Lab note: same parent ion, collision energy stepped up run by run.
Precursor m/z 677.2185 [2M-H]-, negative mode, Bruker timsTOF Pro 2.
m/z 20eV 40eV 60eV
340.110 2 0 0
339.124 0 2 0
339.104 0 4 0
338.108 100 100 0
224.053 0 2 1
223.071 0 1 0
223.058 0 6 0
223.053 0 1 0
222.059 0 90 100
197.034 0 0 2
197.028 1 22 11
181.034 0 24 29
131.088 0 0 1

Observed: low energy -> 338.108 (C16H20NO5S-) base peak; high energy -> 222.059 (C11H12NO2S-) base peak.
Fragments: 338.108 C16H20NO5S-, 222.059 C11H12NO2S-, 181.034 C9H9O2S-
Formula: C16H21NO5S
Smiles: CC1(C)CN(S(=O)(=O)c2ccc(C3CC3)cc2)C(C(=O)O)CO1
Name: 4-(4-cyclopropylbenzenesulfonyl)-6,6-dimethylmorpholine-3-carboxylic acid
